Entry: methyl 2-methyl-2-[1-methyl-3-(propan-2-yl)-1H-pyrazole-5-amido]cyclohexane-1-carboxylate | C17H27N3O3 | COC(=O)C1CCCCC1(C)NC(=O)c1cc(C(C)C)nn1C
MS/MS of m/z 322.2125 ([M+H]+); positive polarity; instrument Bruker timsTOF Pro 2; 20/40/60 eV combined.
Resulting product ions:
322.213 999 C17H28N3O3+
83.060 340 C4H7N2+
168.114 271 C8H14N3O+
126.067 170 C5H8N3O+
125.108 86 C7H13N2+
95.086 82 C7H11+
194.093 53 C9H12N3O2+
151.087 45 C8H11N2O+
CCS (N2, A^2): 183.2
